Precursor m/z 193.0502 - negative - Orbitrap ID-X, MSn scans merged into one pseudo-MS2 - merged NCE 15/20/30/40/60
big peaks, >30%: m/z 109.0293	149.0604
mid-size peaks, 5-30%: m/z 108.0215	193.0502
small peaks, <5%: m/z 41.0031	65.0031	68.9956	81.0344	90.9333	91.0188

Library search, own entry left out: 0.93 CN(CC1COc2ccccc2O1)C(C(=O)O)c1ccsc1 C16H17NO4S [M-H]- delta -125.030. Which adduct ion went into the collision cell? [M-H]-. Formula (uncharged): C10H10O4. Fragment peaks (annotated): 149.0604 C9H9O2-; 109.0293 C6H5O2-; 108.0215 C6H4O2-; 91.0188 C6H3O-; 65.0031 C4HO-. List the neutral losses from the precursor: CO2 (carbon dioxide) to 149.0604. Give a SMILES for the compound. CC1(C(=O)O)COc2ccccc2O1.
